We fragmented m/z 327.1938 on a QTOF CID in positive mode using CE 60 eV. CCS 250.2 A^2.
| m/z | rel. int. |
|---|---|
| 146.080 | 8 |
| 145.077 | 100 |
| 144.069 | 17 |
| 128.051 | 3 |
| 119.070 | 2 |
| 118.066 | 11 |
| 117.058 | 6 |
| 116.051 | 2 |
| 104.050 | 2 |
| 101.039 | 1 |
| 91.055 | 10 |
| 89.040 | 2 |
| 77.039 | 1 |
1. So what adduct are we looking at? [M+H]+
2. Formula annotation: C17H22N6O
3. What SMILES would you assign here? COC1CN(Cc2ccc3c(c2)ncn3C)CC1c1cn(C)nn1
